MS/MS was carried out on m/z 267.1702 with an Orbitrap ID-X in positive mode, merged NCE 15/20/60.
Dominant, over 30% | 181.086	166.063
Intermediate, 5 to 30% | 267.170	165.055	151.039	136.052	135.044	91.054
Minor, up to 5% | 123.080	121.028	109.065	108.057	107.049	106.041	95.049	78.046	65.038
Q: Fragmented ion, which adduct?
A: [M+H]+
Q: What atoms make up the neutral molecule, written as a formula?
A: C14H22N2O3
Q: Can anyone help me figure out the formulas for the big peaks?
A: 181.086 C10H13O3+; 166.063 C9H10O3+; 165.055 C9H9O3+; 151.039 C8H7O3+; 136.052 C8H8O2+; 135.044 C8H7O2+; 121.028 C7H5O2+; 91.054 C7H7+
Q: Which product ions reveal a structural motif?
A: 91.054 = benzyl/tropylium
Q: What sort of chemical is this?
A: Benzenoids > Benzene and substituted derivatives > Phenylmethylamines
Q: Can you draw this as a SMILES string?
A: COc1ccc(CN2CCNCC2)c(OC)c1OC
Q: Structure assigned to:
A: Trimetazidine
